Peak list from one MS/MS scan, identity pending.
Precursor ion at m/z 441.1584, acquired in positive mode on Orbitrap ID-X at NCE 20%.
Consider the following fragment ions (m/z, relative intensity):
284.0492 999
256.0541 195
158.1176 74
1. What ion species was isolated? [M+H]+
2. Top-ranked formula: C22H24N4O4S
3. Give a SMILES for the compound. CCOC(=O)C1CCN(C(=O)Cn2nc(C)c3sc(-c4ccccc4)nc3c2=O)CC1
4. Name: ETHYL 1-(2-{7-METHYL-4-OXO-2-PHENYL-4H,5H-[1,3]THIAZOLO[4,5-D]PYRIDAZIN-5-YL}ACETYL)PIPERIDINE-4-CARBOXYLATE
